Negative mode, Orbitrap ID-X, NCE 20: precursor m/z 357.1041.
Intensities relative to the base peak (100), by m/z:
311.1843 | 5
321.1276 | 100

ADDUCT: [M+Cl]-
CANDIDATE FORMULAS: C16H22N2O3S (-1.3 ppm), C11H23ClN6OS (+1.4 ppm), C9H16F6N6 (+2.0 ppm); 23 CHNOPSFCl formulas within 5 ppm
FORMULA: C16H22N2O3S
FRAGMENTS: 321.1276 C16H21N2O3S-
SMILES: CC(C)S(=O)(=O)Nc1ccc2c(c1)CN(C(=O)C1CC1)CC2
